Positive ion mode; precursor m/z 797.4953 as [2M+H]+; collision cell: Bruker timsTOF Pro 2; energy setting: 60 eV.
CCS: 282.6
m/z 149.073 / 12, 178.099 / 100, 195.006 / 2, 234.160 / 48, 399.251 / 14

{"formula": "C21H30N6O2", "precursor_ion": "C42H61N12O4+", "groups": "lactam; urea; pyridine; pyrazole", "smiles": "N1(C(C)(C)C)C(=O)CC(CNC(=O)NC(C)c2cccnc2)C1c1cnn(C)c1"}
